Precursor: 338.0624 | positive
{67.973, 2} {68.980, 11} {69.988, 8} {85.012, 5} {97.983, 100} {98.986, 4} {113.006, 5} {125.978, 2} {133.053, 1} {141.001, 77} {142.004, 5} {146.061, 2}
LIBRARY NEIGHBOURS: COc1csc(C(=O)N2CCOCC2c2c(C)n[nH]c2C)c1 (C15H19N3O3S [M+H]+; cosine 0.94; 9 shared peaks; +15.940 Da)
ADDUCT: [M+H]+
NEUTRAL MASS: 337.0539
CANDIDATE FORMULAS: C16H16ClNO3S (+3.5 ppm), C10H17ClN5O2PS (+6.6 ppm), C17H6F3N5 (-7.1 ppm), C9H17ClFNO9 (-7.3 ppm), C11H10F3N3O6 (+8.8 ppm); 96 CHNOPSFCl formulas within 10 ppm
FORMULA: C16H16ClNO3S
FRAGMENTS: 141.001 C6H5O2S+; 113.006 C5H5OS+; 85.012 C4H5S+; 69.988 C3H2S+; 68.980 C3HS+
SMILES: COc1csc(C(=O)N2CCCc3c(Cl)ccc(OC)c32)c1
INSTRUMENT: Bruker timsTOF Pro 2
COLLISION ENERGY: 60 eV
CCS: 171.8
